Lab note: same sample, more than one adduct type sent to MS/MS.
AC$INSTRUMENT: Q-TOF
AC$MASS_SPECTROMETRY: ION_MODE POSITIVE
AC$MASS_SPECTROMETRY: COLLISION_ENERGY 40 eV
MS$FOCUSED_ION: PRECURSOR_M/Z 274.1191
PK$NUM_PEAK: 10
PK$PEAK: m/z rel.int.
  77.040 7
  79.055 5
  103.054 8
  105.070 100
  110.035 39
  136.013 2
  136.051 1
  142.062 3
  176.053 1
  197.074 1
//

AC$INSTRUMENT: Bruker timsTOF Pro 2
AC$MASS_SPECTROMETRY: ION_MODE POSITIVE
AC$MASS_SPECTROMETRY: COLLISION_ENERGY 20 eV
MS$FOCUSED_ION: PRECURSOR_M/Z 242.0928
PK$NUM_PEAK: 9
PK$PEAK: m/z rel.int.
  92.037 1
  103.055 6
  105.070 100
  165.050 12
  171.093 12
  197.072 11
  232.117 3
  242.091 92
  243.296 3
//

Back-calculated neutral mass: 273.1118 from 274.1191 as [M+H]+; 273.1117 from 242.0928 as [M+H-CH3OH]+.
What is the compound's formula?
C14H15N3O3
Key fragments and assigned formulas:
from the [M+H]+ precursor, 110.035 C4H4N3O+, 105.070 C8H9+, 103.054 C8H7+, 79.055 C6H7+, 77.040 C6H5+
Proposed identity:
methyl 4-[(2S)-2-phenylpropanamido]-1H-pyrazole-3-carboxylate
Canonical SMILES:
CC(C(=O)Nc1cn[nH]c1C(=O)OC)c1ccccc1
